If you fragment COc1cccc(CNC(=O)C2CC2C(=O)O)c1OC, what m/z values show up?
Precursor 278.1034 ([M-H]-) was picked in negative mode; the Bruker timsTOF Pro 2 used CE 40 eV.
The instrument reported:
HIGH, 30-100% | 135.032
MID, 5-30% | 151.054, 204.067 [C11H10NO3-]
CCS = 176.0
